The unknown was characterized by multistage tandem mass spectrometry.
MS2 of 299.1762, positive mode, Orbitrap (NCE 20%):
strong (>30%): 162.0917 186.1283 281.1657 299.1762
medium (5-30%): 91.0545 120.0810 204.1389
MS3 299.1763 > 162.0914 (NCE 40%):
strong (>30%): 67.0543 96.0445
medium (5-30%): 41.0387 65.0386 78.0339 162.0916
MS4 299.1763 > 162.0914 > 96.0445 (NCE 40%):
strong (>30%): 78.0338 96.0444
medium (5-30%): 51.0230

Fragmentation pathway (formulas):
C18H23N2O2+ -(C8H11NO)-> C10H12NO+ -(C5H6)-> C5H6NO+
Q: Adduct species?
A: [M+H]+
Q: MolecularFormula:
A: C18H22N2O2
Q: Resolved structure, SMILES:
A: O=c1ccccn1CC1(O)CCN(Cc2ccccc2)CC1
